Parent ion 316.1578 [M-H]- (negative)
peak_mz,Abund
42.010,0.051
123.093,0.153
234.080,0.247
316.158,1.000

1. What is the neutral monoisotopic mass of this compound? 317.1652
2. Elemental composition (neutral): C16H20FN5O
3. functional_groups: amide, benzene ring, aryl fluoride
4. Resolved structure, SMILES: O=C(Cc1ccc(F)cc1)NCc1nnnn1C1CCCCC1
5. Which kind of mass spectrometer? Orbitrap ID-X
6. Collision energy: NCE 20
